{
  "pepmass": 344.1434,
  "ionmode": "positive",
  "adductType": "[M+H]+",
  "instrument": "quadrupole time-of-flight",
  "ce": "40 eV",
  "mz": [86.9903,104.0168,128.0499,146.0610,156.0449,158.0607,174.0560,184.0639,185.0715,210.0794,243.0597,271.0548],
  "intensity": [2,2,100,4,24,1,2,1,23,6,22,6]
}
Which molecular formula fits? C18H21N3O2S
Propose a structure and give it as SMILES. CC(C)(C)NC(=O)C1CSCN1C(=O)c1nccc2ccccc12
Substance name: N-tert-butyl-3-(isoquinoline-1-carbonyl)-1,3-thiazolidine-4-carboxamide
